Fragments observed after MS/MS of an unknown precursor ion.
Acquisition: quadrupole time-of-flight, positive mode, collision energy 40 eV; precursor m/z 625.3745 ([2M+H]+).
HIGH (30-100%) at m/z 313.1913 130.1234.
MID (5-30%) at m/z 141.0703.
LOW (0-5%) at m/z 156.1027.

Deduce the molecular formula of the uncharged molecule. C19H24N2O2. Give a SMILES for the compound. CC1(CO)CCN(C(=O)NCc2ccc3ccccc3c2)CC1.
